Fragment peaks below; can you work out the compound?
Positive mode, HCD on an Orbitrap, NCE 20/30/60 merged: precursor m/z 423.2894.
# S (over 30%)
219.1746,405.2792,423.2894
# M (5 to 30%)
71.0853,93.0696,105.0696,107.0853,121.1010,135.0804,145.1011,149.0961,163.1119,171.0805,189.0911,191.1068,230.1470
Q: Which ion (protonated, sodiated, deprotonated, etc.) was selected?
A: [M+H-2H2O]+
Q: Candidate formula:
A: C28H42O5
Q: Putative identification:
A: 3,5,9,23-Tetrahydroxy-18,22-cycloergosta-6,8(14)-dien-11-one
Q: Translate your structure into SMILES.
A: CC(C)C(C)C(O)C1CC23CC(=O)C4(O)C(=C2CCC3C1C)C=CC1(O)CC(O)CCC14C
Q: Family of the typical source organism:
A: Trichocomaceae
